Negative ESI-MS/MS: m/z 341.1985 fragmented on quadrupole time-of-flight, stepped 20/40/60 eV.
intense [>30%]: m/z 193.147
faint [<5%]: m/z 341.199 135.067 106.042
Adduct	[M-H]-
Candidate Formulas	C19H26N4O2 (+0.6 ppm), C18H30O6 (+4.5 ppm), C13H28F2N4O4 (-6.1 ppm), C12H31FN6S2 (+6.5 ppm), C15H22N10 (+8.4 ppm); 32 CHNOPSFCl formulas within 10 ppm
Formula	C19H26N4O2
Fragments	193.147 C10H17N4-, 106.042 C5H4N3-
Smiles	COc1ccccc1CC(=O)N1CCCCC1c1n[nH]c(C(C)C)n1
Name	2-(2-methoxyphenyl)-1-{2-[5-(propan-2-yl)-1H-1,2,4-triazol-3-yl]piperidin-1-yl}ethan-1-one
